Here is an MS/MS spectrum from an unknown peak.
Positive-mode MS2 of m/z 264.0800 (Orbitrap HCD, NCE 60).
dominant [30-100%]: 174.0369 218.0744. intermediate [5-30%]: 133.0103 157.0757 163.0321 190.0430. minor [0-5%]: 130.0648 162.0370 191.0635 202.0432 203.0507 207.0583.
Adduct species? [M+H]+
Which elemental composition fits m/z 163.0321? C8H7N2S+
What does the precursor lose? CH2O2 (formic acid (or H2O + CO)) to 218.0744, C3H6O2 (C3H6O2 (methyl acetate or propionic acid)) to 190.0430
Formula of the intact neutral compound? C12H13N3O2S
What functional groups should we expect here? carboxylic acid, aniline nitrogen, thiophene, pyrimidine
Enter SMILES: O=C(O)CNc1ncnc2sc3c(c12)CCCC3
